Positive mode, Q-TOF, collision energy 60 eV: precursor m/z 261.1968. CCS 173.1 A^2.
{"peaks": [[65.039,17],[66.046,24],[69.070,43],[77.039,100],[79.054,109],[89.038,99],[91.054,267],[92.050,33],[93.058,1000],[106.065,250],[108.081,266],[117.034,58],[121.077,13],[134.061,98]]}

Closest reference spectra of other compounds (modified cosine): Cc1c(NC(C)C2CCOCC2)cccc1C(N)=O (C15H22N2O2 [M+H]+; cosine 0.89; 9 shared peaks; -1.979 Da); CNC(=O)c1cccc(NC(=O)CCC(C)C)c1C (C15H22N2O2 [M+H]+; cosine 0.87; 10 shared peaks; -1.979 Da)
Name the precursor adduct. [M+H]+
Neutral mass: 260.1889
Write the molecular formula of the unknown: C16H24N2O
Any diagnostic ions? 77.039 = phenyl
Resolved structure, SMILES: Cc1ccc(C(N)=O)cc1NCCCC1CCCC1
Which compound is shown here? 3-[(3-cyclopentylpropyl)amino]-4-methylbenzamide
